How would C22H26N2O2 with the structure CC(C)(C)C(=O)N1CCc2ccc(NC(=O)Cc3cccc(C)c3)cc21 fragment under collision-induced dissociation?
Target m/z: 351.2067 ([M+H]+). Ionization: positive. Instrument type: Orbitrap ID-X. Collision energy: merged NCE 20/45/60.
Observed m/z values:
DOMINANT, 30-100%:
57.0697, 135.0915, 351.2066
INTERMEDIATE, 5-30%:
105.0696, 136.0756, 219.1493, 267.1491
MINOR, 0-5%:
118.0649, 133.0758
